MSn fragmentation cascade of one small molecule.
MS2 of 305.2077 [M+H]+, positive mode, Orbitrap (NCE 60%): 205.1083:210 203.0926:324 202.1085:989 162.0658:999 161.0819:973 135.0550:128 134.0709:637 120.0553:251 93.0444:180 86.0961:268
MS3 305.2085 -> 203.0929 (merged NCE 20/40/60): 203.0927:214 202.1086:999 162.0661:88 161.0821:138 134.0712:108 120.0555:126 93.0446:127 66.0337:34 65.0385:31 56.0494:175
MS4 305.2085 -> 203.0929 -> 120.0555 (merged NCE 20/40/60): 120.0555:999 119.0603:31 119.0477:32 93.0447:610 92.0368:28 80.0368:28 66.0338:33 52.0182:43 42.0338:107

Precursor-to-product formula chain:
C15H25N6O+ -(C5H14N2)-> C10H11N4O+ -(C4H5NO)-> C6H6N3+
- Determine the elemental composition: C15H24N6O
- 2D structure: Cc1nn(C)c(-n2ccnc2C)c1C(=O)NC(C)CN(C)C
